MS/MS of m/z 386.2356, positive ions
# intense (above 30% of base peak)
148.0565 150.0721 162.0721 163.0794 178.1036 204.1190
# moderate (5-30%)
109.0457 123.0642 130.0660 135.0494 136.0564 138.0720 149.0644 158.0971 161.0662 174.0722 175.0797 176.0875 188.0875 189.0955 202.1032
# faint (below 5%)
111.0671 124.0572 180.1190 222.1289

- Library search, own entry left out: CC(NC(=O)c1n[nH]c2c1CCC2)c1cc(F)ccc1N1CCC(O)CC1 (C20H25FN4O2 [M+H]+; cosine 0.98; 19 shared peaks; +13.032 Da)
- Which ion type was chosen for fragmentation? [M+H]+
- Candidate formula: C21H28FN5O
- Note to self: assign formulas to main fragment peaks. 204.1190 C13H15FN+, 162.0721 C10H9FN+, 150.0721 C9H9FN+
- Structure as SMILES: CC(Nc1cc(NCC2CC2)ncn1)c1cc(F)ccc1N1CCC(O)CC1
- MS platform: Bruker timsTOF Pro 2
- Energy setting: 60 eV
- Collision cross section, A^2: 198.4
